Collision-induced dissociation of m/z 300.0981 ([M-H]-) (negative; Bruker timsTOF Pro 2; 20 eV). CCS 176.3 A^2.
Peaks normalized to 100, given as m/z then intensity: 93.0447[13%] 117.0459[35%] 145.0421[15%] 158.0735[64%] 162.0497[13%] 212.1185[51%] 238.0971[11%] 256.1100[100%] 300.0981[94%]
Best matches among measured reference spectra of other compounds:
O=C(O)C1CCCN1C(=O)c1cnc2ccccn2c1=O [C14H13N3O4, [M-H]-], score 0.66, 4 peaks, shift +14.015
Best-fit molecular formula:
C15H15N3O4
Equivalents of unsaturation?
10
Proposed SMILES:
O=C(O)C1CCCN(C(=O)c2cnc3ccccn3c2=O)C1
